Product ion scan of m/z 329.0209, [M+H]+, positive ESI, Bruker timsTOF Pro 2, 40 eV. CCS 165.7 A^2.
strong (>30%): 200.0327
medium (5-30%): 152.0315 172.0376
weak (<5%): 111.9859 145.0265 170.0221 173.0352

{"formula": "C13H7F3N2O3S", "smiles": "O=C(OCc1nc2cc(C(F)(F)F)ccc2o1)c1cscn1", "name": "[5-(trifluoromethyl)-1,3-benzoxazol-2-yl]methyl 1,3-thiazole-4-carboxylate"}
